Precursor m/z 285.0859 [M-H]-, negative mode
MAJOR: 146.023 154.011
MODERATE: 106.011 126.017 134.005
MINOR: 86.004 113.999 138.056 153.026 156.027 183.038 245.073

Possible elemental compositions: C13H13F3N2O2 (+0.9 ppm), C11H24ClO2PS (+3.0 ppm), C15H14N2O4 (-7.6 ppm), C19H11FN2 (+8.9 ppm), C12H19N2O2PS (+9.4 ppm); 37 CHNOPSFCl formulas within 10 ppm. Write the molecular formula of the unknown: C13H13F3N2O2. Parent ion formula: C13H12F3N2O2-. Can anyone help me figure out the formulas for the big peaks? 156.027 C7H4F2NO-, 154.011 C7H2F2NO-, 146.023 C6H3F3N-, 126.017 C6H2F2N-. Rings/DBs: 7. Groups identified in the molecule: amide; benzene ring; aryl fluoride. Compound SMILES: CC1CC1C(=O)NCC(=O)Nc1ccc(F)c(F)c1F. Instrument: Bruker timsTOF Pro 2. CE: 40 eV. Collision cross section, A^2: 164.1.
